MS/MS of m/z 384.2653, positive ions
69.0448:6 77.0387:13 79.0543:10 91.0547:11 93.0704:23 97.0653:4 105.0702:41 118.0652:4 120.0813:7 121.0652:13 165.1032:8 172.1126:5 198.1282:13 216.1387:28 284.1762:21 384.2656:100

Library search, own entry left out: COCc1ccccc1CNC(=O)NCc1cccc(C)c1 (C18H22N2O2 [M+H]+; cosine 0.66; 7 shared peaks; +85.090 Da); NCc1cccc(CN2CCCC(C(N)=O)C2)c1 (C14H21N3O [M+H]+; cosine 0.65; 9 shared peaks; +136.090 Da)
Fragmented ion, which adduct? [M+H]+
Possible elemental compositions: C17H39Cl2N5 (-0.6 ppm), C23H33N3O2 (+1.9 ppm), C13H31F2N9O2 (+3.0 ppm), C17H35F2N3O4 (-4.0 ppm), C20H37N3O2S (-6.8 ppm); 33 CHNOPSFCl formulas within 10 ppm
Suggest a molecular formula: C23H33N3O2
Which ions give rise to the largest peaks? 284.1762 C17H22N3O+, 216.1387 C14H18NO+, 198.1282 C14H16N+, 121.0652 C8H9O+, 105.0702 C8H9+, 93.0704 C7H9+, 91.0547 C7H7+, 77.0387 C6H5+
Marker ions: 91.0547 = benzyl/tropylium, 77.0387 = phenyl
Give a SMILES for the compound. OC1CC(Cn2cccn2)CC1NCc1ccccc1COC1CCCCC1
Instrument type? Bruker timsTOF Pro 2
CE: 20/40/60 eV combined
CCS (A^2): 190.7
